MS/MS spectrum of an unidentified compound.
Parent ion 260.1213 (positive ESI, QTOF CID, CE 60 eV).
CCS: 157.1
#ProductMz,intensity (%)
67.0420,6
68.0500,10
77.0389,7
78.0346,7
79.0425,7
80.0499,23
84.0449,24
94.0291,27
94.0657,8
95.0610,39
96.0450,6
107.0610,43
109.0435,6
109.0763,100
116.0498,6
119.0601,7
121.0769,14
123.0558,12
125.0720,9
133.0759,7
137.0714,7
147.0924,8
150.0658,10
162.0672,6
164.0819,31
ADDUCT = [M+H]+
FORMULA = C11H15F2N3O2
SMILES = Cc1nc(O)c2c(n1)CN(CC(C)(O)C(F)F)C2
